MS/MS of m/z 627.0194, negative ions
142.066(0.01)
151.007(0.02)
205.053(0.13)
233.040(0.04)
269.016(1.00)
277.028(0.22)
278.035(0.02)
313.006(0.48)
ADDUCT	[2M-H]-
FORMULA	C12H11ClN2O4S
SMILES	N#Cc1ccc(S(=O)(=O)N2CCC(C(=O)O)C2)c(Cl)c1
INSTRUMENT	Bruker timsTOF Pro 2
COLLISION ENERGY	40 eV
CCS	227.1
